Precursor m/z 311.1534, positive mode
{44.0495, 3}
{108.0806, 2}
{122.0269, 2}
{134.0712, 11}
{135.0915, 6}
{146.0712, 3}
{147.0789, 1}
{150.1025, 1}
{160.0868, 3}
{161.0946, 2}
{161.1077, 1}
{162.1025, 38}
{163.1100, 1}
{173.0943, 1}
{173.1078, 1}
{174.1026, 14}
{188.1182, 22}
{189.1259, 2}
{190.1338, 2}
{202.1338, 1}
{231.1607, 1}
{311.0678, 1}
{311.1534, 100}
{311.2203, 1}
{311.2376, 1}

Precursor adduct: [M+H]+. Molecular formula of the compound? C14H22N4O2S. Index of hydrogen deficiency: 6. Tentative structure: CN(CC1CN(c2ncnc3c2CCCC3)C1)S(C)(=O)=O. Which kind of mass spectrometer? Orbitrap ID-X. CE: NCE 20/45/60 merged.
